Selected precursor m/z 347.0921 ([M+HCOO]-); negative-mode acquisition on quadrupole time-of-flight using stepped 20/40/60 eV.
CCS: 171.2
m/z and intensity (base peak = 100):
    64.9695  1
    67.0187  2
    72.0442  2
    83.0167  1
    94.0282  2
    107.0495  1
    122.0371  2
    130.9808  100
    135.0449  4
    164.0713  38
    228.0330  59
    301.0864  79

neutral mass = 302.0936
precursor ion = C13H19N2O7S-
fragments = 301.0864 C12H17N2O5S-, 228.0330 C9H10NO4S-, 130.9808 C4H3O3S-
neutral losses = CH2O2 (formic acid from the adduct) to 301.0864
formula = C12H18N2O5S
rdbe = 5
groups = amide; alcohol; sulfonamide; piperidine; furan
smiles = CNC(=O)CC1(O)CCCN(S(=O)(=O)c2ccco2)C1
